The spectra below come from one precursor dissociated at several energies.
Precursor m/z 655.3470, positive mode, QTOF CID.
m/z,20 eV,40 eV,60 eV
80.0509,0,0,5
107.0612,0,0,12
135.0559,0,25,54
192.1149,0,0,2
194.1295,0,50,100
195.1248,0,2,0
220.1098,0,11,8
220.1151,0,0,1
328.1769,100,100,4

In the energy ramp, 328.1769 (C17H22N5O2+) starts as the base peak and 194.1295 (C10H16N3O+) ends as it.
- Which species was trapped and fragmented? [2M+H]+
- Major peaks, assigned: 328.1769 C17H22N5O2+, 220.1098 C11H14N3O2+, 194.1295 C10H16N3O+, 135.0559 C7H7N2O+, 107.0612 C6H7N2+
- Which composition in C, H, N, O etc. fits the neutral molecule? C17H21N5O2
- Please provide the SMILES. n1nc(C)oc1C12CCCC1CN(C(=O)c1c[nH]nc1C1CC1)C2
